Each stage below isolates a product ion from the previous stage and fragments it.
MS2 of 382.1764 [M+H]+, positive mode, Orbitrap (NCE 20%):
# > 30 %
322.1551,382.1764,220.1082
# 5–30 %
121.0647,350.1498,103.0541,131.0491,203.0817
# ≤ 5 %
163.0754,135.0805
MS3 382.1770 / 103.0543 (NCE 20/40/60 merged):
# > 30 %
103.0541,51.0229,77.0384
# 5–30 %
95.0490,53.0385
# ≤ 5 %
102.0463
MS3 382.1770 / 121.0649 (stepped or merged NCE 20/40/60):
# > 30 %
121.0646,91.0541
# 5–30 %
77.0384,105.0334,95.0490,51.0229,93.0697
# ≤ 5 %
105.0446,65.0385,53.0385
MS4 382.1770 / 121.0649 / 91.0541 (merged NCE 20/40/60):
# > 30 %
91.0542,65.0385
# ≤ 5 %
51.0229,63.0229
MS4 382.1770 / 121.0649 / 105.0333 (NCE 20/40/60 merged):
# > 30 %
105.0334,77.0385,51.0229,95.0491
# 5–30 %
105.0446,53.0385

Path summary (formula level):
C21H24N3O4+, minus C13H17N3O4 gives C8H7+
C21H24N3O4+, minus C13H15N3O3 gives C8H9O+, minus CH2O gives C7H7+
C21H24N3O4+, minus C13H15N3O3 gives C8H9O+, minus CH4 gives C7H5O+
FORMULA	C21H23N3O4
SMILES	COC(=O)C(Cc1ccccc1)NC(=O)c1cc(C(C)C)nc2onc(C)c12
NAME	EiM08-20111
